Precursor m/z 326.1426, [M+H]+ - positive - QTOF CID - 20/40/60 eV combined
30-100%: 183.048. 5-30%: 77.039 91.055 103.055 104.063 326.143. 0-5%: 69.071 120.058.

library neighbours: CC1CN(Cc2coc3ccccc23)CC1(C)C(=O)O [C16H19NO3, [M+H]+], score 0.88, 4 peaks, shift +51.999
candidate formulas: C16H23NO4S (+1.7 ppm), C9H20F5N5S (-2.0 ppm), C13H21F2NO6 (+5.0 ppm), C14H20FN5OS (-6.0 ppm); 38 CHNOPSFCl formulas within 10 ppm
formula: C16H23NO4S
fragments: 183.048 C9H11O2S+, 104.063 C8H8+, 103.055 C8H7+, 91.055 C7H7+, 77.039 C6H5+
diagnostic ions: 91.055 = benzyl/tropylium; 77.039 = phenyl
smiles: Cc1ccc(CNC(=O)C2(C(C)C)COC2)cc1S(C)(=O)=O
name: N-[(3-methanesulfonyl-4-methylphenyl)methyl]-3-(propan-2-yl)oxetane-3-carboxamide
